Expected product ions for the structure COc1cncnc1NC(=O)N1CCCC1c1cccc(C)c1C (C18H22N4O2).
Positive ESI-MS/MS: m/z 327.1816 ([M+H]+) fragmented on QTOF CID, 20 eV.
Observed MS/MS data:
111.043 3
126.067 100
127.062 6
133.065 33
152.046 12
159.117 12
176.144 30
327.182 69
Collision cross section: 177.9
